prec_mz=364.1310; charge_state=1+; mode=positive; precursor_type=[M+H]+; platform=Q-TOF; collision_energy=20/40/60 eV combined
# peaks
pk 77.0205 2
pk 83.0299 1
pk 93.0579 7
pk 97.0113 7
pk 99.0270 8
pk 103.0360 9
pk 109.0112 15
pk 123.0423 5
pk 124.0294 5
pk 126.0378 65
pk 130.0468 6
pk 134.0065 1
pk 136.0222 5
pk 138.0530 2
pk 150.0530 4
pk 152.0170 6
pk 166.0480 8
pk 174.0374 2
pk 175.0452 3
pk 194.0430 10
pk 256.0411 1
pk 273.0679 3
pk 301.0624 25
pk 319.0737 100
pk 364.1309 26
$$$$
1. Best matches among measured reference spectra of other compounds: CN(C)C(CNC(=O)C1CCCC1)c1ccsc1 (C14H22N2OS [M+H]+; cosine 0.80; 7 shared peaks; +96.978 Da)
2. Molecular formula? C15H20F3N3O2S
3. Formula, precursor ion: C15H21F3N3O2S+
4. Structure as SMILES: CN(C)C(CNC(=O)C1CCC(C(F)(F)F)NC1=O)c1ccsc1
